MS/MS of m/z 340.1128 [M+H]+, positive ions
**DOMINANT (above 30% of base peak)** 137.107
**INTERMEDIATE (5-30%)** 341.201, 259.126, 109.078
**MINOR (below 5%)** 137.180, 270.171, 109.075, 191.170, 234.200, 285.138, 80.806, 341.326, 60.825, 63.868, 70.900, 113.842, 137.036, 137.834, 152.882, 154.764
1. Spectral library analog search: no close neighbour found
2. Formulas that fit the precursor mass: C15H18FN3O3S (+0.7 ppm), C16H19FNO4P (+5.8 ppm), C10H21N5O4S2 (+6.0 ppm), C13H15F2N7S (-6.6 ppm); 72 CHNOPSFCl formulas within 10 ppm
3. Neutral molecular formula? C15H18FN3O3S
4. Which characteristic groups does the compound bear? lactam; nitrile; sulfonamide; benzene ring; aryl fluoride
5. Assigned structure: CC1(C)NC(=O)CCC1NS(=O)(=O)Cc1ccc(F)cc1C#N
6. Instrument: Bruker timsTOF Pro 2
7. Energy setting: 20/40/60 eV combined
8. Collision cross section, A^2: 197.8
